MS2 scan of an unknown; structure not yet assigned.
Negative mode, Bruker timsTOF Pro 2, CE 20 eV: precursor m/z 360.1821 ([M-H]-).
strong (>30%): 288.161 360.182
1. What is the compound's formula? C20H27NO5
2. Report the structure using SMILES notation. O=C(O)CCN(C(=O)c1ccc(OC2CCCC2)cc1)C1CCOCC1
